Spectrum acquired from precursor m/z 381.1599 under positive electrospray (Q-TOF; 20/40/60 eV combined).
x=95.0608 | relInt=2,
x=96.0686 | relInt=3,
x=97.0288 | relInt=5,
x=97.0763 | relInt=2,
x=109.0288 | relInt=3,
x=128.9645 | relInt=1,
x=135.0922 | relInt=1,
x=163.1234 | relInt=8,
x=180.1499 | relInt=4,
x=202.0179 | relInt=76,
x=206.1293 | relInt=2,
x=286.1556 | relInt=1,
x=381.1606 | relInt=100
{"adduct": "[M+H]+", "formula": "C17H24N4O4S", "smiles": "CNS(=O)(=O)c1cc(C(=O)N2CCC(Cc3nccn3C)CC2)c(C)o1"}
